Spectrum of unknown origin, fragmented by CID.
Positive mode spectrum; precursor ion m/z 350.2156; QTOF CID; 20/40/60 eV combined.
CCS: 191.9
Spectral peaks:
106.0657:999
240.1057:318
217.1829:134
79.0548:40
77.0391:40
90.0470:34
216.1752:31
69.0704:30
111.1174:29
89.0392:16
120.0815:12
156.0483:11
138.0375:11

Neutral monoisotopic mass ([M+H]+): 350.2156 - 1.0073 = 349.2083 Da
Mass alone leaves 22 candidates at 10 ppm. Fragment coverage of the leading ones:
C18H25F2N5 +1.5 ppm, 99%
C20H31NO2S +2.2 ppm, 100%
C13H28FN7OS +6.6 ppm, 100%
Coverage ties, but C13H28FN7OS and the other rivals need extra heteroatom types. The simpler C20H31NO2S is right (+2.2 ppm; RDBE 6).
Fragment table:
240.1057 C12H18NO2S+, loss of C8H14
217.1829 C15H23N+, loss of C5H9O2S
216.1752 C15H22N+, loss of C5H10O2S
106.0657 C7H8N+, loss of C13H24O2S
90.0470 C7H6+, loss of C13H26NO2S
79.0548 C6H7+, loss of C14H25NO2S
77.0391 C6H5+, loss of C14H27NO2S; phenyl
Substructure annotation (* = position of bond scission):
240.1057 *Nc1cccc(CS(=O)C2CCOCC2)c1
217.1829 *Cc1cccc(NC2CCCCCCC2)c1
216.1752 *Cc1cccc(NC2CCCCCCC2)c1
106.0657 *Cc1cccc(N*)c1
It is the C20H31NO2S compound drawn as O=S(Cc1cccc(NC2CCCCCCC2)c1)C1CCOCC1.
